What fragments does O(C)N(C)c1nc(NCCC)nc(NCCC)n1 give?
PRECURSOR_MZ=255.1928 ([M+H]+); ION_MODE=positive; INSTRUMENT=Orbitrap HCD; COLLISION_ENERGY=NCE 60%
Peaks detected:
TALL, 30-100% at m/z 82.0398,98.0585,111.0538,125.0695 [C4H7N5+],139.0727 [C4H7N6+],140.0805 [C4H8N6+],153.0883 [C5H9N6+],154.0961 [C5H10N6+],167.1041 [C6H11N6+],181.1199 [C7H13N6+],209.1515 [C9H17N6+],223.1672 [C10H19N6+].
MEDIUM, 5-30% at m/z 99.0663,112.0616,124.0868,195.1356 [C8H15N6+].
